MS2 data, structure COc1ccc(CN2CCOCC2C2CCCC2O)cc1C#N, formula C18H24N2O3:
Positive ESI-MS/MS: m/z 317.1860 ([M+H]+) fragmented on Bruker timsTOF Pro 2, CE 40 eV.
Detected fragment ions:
{"ms2": [[91.0549, 20, "C7H7+"], [119.0498, 7, "C8H7O+"], [146.0609, 100, "C9H8NO+"]]}
Collision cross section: 179.4
